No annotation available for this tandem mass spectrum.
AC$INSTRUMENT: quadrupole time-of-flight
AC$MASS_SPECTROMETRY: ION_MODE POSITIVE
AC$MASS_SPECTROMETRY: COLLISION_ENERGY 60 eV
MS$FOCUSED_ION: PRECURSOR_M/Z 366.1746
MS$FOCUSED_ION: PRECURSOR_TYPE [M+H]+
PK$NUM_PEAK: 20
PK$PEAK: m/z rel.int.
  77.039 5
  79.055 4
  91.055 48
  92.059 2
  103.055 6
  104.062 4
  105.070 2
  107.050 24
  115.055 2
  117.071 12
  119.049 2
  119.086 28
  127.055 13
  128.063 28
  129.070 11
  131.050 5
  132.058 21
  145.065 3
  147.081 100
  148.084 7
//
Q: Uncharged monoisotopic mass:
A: 365.1661
Q: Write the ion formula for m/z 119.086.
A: C9H11+
Q: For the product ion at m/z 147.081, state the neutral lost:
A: C9H17NO3S
Q: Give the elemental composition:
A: C19H27NO4S
Q: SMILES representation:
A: CCOC1CC2(CCN(S(=O)(=O)CCc3ccc4c(c3)CCO4)C2)C1
